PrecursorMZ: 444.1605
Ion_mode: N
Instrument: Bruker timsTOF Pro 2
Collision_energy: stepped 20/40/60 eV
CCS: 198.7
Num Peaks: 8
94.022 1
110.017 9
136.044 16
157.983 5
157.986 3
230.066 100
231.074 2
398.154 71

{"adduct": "[M+HCOO]-", "formula": "C18H26FN3O4S", "groups": "amide, sulfonamide, benzene ring, pyrrolidine, aryl fluoride", "smiles": "CCN(CC)S(=O)(=O)c1ccc(F)c(C(=O)NCCC(=O)N2CCCC2)c1"}
